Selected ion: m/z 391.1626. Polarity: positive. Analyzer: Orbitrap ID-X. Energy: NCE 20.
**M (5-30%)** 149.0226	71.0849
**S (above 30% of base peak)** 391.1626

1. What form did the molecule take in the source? [M+Na]+
2. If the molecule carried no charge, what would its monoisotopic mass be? 368.1736
3. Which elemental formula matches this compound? C21H24N2O4
4. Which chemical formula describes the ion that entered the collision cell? C21H24N2NaO4+
5. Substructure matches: amide, lactam, methoxy, benzene ring
6. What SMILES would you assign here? CCOc1ccccc1C(=O)N(CN1CCCC1=O)c1ccccc1OC
